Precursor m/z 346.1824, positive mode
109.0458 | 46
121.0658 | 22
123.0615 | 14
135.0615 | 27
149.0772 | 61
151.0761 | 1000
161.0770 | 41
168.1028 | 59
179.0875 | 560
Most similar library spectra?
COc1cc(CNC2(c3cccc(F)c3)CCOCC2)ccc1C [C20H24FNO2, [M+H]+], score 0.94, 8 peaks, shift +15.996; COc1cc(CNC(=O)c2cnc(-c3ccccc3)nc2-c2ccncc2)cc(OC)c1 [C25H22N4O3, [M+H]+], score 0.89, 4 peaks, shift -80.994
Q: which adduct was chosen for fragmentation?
[M+H]+
What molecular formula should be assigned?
C20H24FNO3
Main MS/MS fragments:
179.0875 C11H12FO+; 161.0770 C11H10F+; 149.0772 C10H10F+; 109.0458 C7H6F+
To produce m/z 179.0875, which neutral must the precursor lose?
C9H13NO2
Functional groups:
methoxy, secondary amine, benzene ring, aryl fluoride
Compound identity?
N-[(2,5-dimethoxyphenyl)methyl]-4-(4-fluorophenyl)oxan-4-amine
What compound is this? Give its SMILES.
COc1ccc(OC)c(CNC2(c3ccc(F)cc3)CCOCC2)c1
MS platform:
Bruker timsTOF Pro 2
Energy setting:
20 eV
CCS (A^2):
180.4
